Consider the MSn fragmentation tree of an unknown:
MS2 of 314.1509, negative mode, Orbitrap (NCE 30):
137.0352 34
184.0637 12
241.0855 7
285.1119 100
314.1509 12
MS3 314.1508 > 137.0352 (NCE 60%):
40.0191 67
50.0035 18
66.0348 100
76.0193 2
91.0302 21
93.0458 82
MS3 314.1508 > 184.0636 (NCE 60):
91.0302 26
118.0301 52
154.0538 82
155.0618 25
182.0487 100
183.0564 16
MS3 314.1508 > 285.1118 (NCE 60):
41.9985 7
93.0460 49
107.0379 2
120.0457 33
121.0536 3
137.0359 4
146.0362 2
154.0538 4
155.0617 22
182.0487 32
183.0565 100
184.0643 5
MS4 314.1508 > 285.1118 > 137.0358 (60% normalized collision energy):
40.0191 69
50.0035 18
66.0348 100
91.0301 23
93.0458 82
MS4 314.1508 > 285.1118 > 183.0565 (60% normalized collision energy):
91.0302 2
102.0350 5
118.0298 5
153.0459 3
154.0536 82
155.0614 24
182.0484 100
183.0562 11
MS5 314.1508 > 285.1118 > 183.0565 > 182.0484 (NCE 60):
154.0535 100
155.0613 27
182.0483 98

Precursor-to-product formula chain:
C17H20N3O3- -(C6H12NO2)-> C11H8N2O-
C17H20N3O3- -(C2H5)-> C15H15N3O3- -(C4H8NO2)-> C11H7N2O- -(H)-> C11H6N2O-
1. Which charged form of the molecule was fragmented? [M-H]-
2. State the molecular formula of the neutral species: C17H21N3O3
3. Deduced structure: c1(Nc2ncccc2C(=O)NCC(C)O)ccc(OCC)cc1
